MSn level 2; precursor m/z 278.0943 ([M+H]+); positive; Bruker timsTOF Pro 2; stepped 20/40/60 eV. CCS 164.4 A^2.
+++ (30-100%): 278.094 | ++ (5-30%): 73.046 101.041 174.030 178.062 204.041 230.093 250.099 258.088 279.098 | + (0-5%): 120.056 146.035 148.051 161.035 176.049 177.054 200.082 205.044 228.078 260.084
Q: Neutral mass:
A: 277.0863
Q: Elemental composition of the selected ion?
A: C13H13FN3O3+
Q: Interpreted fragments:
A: 258.088 C13H12N3O3+, 250.099 C12H13FN3O2+, 204.041 C9H6N3O3+, 101.041 C5H6FO+, 73.046 C4H6F+
Q: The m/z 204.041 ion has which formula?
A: C9H6N3O3+
Q: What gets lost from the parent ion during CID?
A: FH (hydrogen fluoride) to 258.088; CO (carbon monoxide) to 250.099
Q: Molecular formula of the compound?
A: C13H12FN3O3
Q: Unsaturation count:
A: 9
Q: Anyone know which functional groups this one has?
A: amide; benzene ring; imidazole
Q: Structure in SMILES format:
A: CC1(C(=O)Nc2nc3cc4c(cc3[nH]2)OCO4)CC1F
